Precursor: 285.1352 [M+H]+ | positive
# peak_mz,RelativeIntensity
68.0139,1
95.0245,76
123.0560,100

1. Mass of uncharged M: 284.1273
2. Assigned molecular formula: C15H16N4O2
3. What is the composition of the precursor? C15H17N4O2+
4. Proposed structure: CCOc1ccccc1-c1noc(-c2cnn(CC)c2)n1
5. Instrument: Bruker timsTOF Pro 2
6. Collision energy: stepped 20/40/60 eV
7. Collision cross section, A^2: 244.4
